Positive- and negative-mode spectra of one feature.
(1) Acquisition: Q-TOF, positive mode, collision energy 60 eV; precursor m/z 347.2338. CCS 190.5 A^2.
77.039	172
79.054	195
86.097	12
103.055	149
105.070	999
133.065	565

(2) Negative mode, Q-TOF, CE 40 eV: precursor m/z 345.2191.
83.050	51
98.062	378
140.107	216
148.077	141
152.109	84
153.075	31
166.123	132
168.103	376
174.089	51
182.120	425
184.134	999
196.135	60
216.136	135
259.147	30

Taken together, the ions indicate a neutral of 346.2265 from 347.2338 as [M+H]+, 346.2264 from 345.2191 as [M-H]-.
What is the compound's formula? C20H30N2O3
Fragment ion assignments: from the [M+H]+ precursor, 133.065 C9H9O+; 105.070 C8H9+; 103.055 C8H7+; 79.054 C6H7+; 77.039 C6H5+
Structural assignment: CC(O)C(C)(C)NC(=O)C1CCCN(C(=O)c2cc(C)cc(C)c2)C1
